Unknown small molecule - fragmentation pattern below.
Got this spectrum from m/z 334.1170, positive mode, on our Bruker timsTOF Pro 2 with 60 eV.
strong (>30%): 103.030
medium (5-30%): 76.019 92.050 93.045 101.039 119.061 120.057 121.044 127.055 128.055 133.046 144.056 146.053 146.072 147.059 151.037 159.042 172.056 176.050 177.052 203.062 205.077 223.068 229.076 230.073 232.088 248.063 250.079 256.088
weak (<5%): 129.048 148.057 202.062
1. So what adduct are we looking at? [M+H]+
2. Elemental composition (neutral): C17H14F3N3O
3. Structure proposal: N#Cc1cccc(N2CCOC(c3ccccc3C(F)(F)F)C2)n1
4. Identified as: 6-{2-[2-(trifluoromethyl)phenyl]morpholin-4-yl}pyridine-2-carbonitrile
